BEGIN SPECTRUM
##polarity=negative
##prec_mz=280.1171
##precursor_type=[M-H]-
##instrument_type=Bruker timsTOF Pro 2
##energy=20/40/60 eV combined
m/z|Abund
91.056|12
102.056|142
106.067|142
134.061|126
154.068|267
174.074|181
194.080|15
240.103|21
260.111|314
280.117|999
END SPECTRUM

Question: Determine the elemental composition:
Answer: C12H18F3NO3
Question: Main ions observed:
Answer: 260.111 C12H16F2NO3-; 174.074 C8H10F2NO-; 154.068 C8H9FNO-; 106.067 C7H8N-; 102.056 C4H8NO2-
Question: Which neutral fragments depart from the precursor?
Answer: FH (hydrogen fluoride) to 260.111
Question: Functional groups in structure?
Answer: carboxylic acid, amide, trifluoromethyl
Question: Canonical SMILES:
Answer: CC(CNC(=O)C1CCCCC1C(F)(F)F)C(=O)O
